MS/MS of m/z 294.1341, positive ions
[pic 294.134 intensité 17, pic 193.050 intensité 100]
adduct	[M+H]+
neutral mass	293.1263
formula	C15H19NO5
precursor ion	C15H20NO5+
smiles	COc1cc(C)c(C(=O)NCC2CCCO2)cc1C(=O)O
instrument	Orbitrap ID-X
collision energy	NCE 15
